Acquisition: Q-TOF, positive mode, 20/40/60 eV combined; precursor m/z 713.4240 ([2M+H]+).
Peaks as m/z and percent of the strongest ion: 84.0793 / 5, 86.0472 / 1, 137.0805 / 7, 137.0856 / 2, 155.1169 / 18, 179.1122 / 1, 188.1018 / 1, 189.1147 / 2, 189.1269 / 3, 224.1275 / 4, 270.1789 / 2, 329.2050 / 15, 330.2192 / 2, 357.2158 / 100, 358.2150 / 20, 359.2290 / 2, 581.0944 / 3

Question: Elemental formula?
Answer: C17H24N8O
Question: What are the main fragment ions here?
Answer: 357.2158 C17H25N8O+; 155.1169 C8H15N2O+; 84.0793 C5H10N+
Question: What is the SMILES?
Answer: CN1CCCC(N2CC3CN(c4nccn5nnnc45)CC3(C)C2)C1=O
